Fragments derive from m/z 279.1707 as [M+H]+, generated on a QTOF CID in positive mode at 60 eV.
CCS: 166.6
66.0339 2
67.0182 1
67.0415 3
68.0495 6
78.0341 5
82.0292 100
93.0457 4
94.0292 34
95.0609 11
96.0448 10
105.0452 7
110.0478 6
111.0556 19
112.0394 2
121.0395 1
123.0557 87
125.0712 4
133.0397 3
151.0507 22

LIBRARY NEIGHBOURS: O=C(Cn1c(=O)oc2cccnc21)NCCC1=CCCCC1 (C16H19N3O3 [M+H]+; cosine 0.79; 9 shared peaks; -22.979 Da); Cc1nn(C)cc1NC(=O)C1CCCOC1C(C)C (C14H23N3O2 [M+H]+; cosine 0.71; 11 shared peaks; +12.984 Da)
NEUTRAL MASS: 278.1630
FORMULA: C15H22N2O3
PRECURSOR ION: C15H23N2O3+
SMILES: COCC(=O)Nc1ncccc1OCC1CCCCC1
